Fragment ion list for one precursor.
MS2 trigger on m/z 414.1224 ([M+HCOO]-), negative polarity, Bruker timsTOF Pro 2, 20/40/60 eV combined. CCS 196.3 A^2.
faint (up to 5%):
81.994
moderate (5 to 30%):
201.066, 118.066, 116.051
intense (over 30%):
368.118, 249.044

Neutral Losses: CH2O2 (formic acid from the adduct) to 368.118
Formula: C20H20ClN3O2
Rdbe: 12
Smiles: O=C(NCC(=O)N1CCc2ccccc21)N1CCc2cc(Cl)ccc2C1
